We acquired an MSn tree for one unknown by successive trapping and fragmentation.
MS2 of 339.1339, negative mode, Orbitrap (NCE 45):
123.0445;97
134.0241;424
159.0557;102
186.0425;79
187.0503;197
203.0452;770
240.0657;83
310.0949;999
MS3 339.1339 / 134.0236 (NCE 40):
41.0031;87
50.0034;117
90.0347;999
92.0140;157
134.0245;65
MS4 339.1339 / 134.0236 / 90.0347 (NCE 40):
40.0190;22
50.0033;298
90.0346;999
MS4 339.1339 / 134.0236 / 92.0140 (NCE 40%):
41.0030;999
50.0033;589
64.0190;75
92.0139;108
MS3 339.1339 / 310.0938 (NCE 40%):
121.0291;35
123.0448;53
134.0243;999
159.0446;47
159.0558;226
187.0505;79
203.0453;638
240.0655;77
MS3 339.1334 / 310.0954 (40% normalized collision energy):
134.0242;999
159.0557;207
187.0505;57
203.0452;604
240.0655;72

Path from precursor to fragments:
C19H19N2O4-, minus C2H5 gives C17H14N2O4-
C19H19N2O4-, minus C2H5 gives C17H14N2O4-
Precursor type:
[M-H]-
What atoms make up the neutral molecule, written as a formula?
C19H20N2O4
Structure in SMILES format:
CCOc1ccc(-c2n[nH]c(C)c2Oc2cccc(OC)c2)c(O)c1
